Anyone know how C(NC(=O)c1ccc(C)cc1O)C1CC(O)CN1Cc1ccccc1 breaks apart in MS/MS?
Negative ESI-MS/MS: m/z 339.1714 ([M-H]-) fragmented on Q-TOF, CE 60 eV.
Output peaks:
- +++ (> 30 %): 107.051 [C7H7O-]
- ++ (5–30 %): 92.027 [C6H4O-] / 106.042 [C7H6O-] / 132.046 [C8H6NO-]
- + (≤ 5 %): 105.036 [C7H5O-] / 190.091
Ion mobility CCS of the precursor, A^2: 183.5
